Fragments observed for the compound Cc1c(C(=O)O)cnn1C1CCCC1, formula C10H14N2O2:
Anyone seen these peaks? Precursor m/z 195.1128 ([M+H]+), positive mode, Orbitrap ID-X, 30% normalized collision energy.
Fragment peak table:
m/z интенсивность отнесение
41.0384 3 C3H5+
69.0695 31 C5H9+
83.0600 17 C4H7N2+
109.0393 3 C5H5N2O+
127.0498 100 C5H7N2O2+
195.1126 3 C10H15N2O2+
